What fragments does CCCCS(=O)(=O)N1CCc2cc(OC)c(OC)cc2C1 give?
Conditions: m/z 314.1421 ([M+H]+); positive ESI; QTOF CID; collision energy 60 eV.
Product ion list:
DOMINANT | 91.055 [C7H7+] 121.065 [C8H9O+] 149.060 [C9H9O2+] 176.071 [C10H10NO2+] 192.102 [C11H14NO2+]
INTERMEDIATE | 77.038 [C6H5+] 79.054 [C6H7+] 93.070 [C7H9+] 103.055 [C8H7+] 105.070 [C8H9+] 118.066 [C8H8N+] 131.073 [C9H9N+] 146.060 [C9H8NO+] 147.068 [C9H9NO+] 148.076 [C9H10NO+] 159.069 [C10H9NO+] 162.092 [C10H12NO+] 164.084 [C10H12O2+] 165.090 [C10H13O2+] 177.078 [C10H11NO2+]
